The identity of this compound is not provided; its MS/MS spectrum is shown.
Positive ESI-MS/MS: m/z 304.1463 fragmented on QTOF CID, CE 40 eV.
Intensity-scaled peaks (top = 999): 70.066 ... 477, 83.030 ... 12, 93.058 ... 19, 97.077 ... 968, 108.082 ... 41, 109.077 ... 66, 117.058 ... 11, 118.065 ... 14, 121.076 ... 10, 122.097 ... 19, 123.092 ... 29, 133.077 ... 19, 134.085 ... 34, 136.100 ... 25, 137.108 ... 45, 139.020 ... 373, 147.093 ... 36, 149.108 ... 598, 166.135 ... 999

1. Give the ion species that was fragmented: [M+H]+
2. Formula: C16H18FN3O2
3. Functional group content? amide; phenol; benzene ring; pyrrolidine; pyrazole; aryl fluoride
4. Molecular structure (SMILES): Cc1c(C2CCCN2C(=O)c2c(O)cccc2F)cnn1C
